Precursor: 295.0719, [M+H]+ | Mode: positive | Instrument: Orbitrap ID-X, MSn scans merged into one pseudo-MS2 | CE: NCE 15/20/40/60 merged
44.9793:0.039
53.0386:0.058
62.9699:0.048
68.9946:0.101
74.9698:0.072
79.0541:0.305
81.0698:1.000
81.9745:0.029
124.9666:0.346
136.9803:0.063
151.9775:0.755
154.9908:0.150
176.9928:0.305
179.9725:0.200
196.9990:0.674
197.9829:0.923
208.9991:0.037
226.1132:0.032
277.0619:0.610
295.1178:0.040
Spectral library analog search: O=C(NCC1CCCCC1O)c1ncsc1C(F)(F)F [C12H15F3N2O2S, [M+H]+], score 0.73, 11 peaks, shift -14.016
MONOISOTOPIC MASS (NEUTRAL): 294.0650
Chemical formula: C11H13F3N2O2S
Parent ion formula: C11H14F3N2O2S+
Assigned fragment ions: 277.0619 C11H12F3N2OS+, 196.9990 C5H4F3N2OS+, 151.9775 C4HF3NS+, 81.0698 C6H9+, 79.0541 C6H7+
Output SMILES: O=C(NCC1(O)CCCC1)c1ncsc1C(F)(F)F
